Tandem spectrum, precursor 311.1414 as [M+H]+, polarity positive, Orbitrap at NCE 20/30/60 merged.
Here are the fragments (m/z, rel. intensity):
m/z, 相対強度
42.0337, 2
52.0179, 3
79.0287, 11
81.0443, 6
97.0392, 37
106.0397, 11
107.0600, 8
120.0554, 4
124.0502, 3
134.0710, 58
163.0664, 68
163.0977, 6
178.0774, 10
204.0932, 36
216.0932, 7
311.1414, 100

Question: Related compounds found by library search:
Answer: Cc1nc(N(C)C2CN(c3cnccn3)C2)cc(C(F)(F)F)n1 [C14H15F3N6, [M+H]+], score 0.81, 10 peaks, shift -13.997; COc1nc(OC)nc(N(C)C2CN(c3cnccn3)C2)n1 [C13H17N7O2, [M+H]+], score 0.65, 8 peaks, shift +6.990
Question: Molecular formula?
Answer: C16H15FN6
Question: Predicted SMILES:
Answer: CN(c1ncnc2ccc(F)cc12)C1CN(c2cnccn2)C1
